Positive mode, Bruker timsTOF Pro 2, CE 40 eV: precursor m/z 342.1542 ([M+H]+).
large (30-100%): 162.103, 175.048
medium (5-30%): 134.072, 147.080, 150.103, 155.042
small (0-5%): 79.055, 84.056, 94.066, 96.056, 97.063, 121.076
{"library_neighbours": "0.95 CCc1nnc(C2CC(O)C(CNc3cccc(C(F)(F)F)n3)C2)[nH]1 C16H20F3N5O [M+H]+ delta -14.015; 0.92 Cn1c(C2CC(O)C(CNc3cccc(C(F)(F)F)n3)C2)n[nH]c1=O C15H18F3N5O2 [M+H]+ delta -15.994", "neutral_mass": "341.1463", "formula": "C15H18F3N5O", "smiles": "Cc1nnc(C2CC(O)C(CNc3cccc(C(F)(F)F)n3)C2)[nH]1"}
